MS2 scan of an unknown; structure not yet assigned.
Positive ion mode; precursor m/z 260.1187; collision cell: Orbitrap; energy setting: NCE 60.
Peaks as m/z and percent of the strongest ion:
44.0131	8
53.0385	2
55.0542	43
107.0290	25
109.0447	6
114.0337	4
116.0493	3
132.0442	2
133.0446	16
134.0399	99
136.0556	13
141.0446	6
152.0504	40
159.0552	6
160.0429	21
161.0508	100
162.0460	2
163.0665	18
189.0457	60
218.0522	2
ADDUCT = [M+H]+
NEUTRAL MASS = 259.1121
FRAGMENTS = 189.0457 C10H6FN2O+, 161.0508 C9H6FN2+, 152.0504 C8H7FNO+, 134.0399 C8H5FN+, 55.0542 C4H7+
FORMULA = C14H14FN3O
SMILES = O=C(NCC1CC1)c1cc(-c2ccn[nH]2)ccc1F
